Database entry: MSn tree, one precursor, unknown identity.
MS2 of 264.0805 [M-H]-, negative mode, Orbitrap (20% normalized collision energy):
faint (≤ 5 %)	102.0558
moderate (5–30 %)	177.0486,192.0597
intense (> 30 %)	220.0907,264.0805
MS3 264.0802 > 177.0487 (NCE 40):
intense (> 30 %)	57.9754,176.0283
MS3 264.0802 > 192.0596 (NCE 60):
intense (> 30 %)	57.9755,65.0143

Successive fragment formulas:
C12H14N3O2S- -(C3H5NO2)-> C9H9N2S-
C12H14N3O2S- -(C3H4O2)-> C9H10N3S-
FORMULA: C12H15N3O2S
SMILES: Cc1nc(NC(C)C(=O)O)c2c(C)c(C)sc2n1
